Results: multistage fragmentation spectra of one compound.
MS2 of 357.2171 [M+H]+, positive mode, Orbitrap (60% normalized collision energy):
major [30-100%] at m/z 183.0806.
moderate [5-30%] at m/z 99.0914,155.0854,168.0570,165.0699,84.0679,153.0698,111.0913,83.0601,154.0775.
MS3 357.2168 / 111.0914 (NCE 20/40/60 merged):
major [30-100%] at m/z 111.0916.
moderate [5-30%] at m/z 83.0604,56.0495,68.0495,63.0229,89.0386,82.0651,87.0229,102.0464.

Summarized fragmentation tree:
C21H29N2O3+, minus C15H18O3 gives C6H11N2+
FORMULA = C21H28N2O3
CLASS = Benzene and substituted derivatives / Diphenylethers
SMILES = OCCOCCN1CCN(Cc2cccc(Oc3ccccc3)c2)CC1
